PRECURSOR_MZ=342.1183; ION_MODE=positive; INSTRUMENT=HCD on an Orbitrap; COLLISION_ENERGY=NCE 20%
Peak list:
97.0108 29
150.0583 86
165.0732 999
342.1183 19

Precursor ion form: [M+H]+
Which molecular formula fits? C16H23NO3S2
Composition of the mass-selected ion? C16H24NO3S2+
Note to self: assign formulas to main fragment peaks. 165.0732 C10H13S+, 150.0583 C5H12NO2S+
Groups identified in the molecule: amide; sulfone; pyrrolidine; thiophene
What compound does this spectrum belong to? 3-methanesulfonyl-1-[1-(thiophen-2-yl)cyclohexanecarbonyl]pyrrolidine
Candidate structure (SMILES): CS(=O)(=O)C1CCN(C(=O)C2(c3cccs3)CCCCC2)C1
